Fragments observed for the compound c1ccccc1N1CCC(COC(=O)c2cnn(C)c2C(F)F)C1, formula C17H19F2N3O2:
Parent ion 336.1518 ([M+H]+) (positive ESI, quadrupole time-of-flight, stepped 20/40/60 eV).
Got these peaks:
[77.039, 14][C6H5+] [104.050, 20][C7H6N+] [106.066, 22][C7H8N+] [118.066, 9] [130.066, 6] [132.081, 18]
[139.031, 6] [144.081, 8][C10H10N+] [145.089, 9][C10H11N+] [158.097, 19] [159.037, 94][C6H5F2N2O+] [160.113, 73]
[336.153, 100][C17H20F2N3O2+]
Ion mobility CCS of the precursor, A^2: 170.7
